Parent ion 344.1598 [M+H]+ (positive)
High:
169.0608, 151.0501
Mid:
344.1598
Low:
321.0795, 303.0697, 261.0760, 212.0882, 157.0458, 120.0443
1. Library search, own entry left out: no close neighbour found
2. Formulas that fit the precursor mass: C12H22N7O3P (+1.0 ppm), C18H21N3O4 (-2.0 ppm), C9H23FN7O4P (-2.3 ppm), C11H26FN5O2S2 (+3.9 ppm); 25 CHNOPSFCl formulas within 5 ppm
3. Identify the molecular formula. C18H21N3O4
4. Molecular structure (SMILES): CCCCOC(=O)c1ccc(NC(=O)c2cc3n(n2)CCCO3)cc1
5. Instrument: Orbitrap ID-X
6. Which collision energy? NCE 20
